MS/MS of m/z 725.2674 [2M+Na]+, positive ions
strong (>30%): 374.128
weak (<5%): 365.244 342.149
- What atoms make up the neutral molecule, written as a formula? C20H18FN3O2
- MS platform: Bruker timsTOF Pro 2
- Energy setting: 20 eV
